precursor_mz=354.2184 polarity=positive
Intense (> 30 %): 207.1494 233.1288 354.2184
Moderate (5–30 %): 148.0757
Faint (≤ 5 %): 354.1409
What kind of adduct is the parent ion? [M+H]+. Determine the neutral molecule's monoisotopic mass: 353.2103. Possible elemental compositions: C15H33Cl2N5 (-0.5 ppm), C12H29FN7O2P (+1.9 ppm), C21H27N3O2 (+2.3 ppm), C15H29F2N3O4 (-4.2 ppm), C16H28ClN7 (+4.7 ppm); 16 CHNOPSFCl formulas within 5 ppm. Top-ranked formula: C21H27N3O2. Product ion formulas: 233.1288 C13H17N2O2+; 207.1494 C12H19N2O+; 148.0757 C9H10NO+. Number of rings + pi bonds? 10. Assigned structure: c1(OC)ccccc1N1CCC(CNC(=O)c2cc3c([nH]2)CCCC3)C1. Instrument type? Orbitrap ID-X. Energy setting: NCE 20%.
